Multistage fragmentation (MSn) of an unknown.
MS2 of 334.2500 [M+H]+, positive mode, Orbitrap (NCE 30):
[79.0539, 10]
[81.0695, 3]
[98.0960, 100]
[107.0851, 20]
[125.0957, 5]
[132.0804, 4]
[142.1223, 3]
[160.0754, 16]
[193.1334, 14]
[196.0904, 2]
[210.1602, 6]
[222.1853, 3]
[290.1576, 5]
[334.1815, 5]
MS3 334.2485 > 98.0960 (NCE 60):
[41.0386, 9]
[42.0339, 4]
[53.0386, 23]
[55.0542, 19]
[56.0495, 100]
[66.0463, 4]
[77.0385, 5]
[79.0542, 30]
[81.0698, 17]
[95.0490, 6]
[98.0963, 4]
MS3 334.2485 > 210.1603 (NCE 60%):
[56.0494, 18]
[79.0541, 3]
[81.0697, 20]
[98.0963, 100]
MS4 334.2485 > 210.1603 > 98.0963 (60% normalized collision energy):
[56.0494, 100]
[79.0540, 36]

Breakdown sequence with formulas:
C19H32N3O2+ -(C13H20N2O2)-> C6H12N+
C19H32N3O2+ -(C8H12O)-> C11H20N3O+ -(C5H8N2O)-> C6H12N+
Elemental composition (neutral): C19H31N3O2. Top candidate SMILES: CC(C)c1noc(C2(NC(=O)CCC3CCCC3)CCCCC2)n1.
